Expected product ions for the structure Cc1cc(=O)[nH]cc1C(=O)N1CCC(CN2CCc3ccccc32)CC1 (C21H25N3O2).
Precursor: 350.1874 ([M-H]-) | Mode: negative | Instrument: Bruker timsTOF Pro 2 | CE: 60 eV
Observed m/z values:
89.0143 6
106.0287 7
107.0369 100
119.0611 7
134.0608 7
135.0331 11
161.0350 7
163.0517 19
175.0511 8
190.0851 7
217.0959 5
229.0970 7
231.1111 5
231.1171 10
